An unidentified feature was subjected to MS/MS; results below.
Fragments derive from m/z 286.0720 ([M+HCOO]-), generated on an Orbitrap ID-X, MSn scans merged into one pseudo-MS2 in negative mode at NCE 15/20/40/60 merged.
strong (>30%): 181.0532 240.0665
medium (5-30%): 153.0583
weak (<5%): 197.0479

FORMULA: C14H11NO3
CLASS: Organoheterocyclic compounds > Indoles and derivatives
SMILES: COC(=O)c1cc(O)c2[nH]c3ccccc3c2c1
NAME: Clausine E
MAIN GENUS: Clausena
